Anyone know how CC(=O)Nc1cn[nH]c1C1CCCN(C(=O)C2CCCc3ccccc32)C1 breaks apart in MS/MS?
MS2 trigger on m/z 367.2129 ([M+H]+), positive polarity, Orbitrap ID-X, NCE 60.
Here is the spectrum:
dominant [>30%]:
131.0853 [C10H11+]
intermediate [5-30%]:
70.0648 [C4H8N+]; 91.0539 [C7H7+]; 133.0757 [C8H9N2+]; 140.0815 [C6H10N3O+]; 150.1023 [C8H12N3+]; 167.1289 [C8H15N4+]; 180.1130 [C9H14N3O+]; 192.1129 [C10H14N3O+]; 209.1398 [C10H17N4O+]
minor [<5%]:
84.0803 [C5H10N+]; 98.0709 [C4H8N3+]; 121.0756 [C7H9N2+]; 129.0697 [C10H9+]; 138.1023 [C7H12N3+]; 191.1289 [C10H15N4+]
